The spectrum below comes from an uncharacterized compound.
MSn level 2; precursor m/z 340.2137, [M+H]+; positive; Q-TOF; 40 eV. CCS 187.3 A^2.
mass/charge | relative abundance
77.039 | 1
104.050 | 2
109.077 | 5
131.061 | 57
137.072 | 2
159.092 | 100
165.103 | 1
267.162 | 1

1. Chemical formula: C19H25N5O
2. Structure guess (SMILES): CCn1nc(CNC2CCOC2c2cn(C)nc2C)c2ccccc21
3. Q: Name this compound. (2R,3S)-2-(1,3-dimethyl-1H-pyrazol-4-yl)-N-[(1-ethyl-1H-indazol-3-yl)methyl]oxolan-3-amine
